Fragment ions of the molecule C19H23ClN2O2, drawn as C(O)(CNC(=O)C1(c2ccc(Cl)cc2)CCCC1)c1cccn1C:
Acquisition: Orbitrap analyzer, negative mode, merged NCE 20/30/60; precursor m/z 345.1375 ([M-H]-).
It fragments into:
41.998(25) CNO- | 84.009(6) C3H2NO2- | 165.066(86) C8H9N2O2- | 175.031(7)
177.047(61) | 179.062(9) | 264.078(21) C14H15ClNO2- | 345.136(100) C19H22ClN2O2-
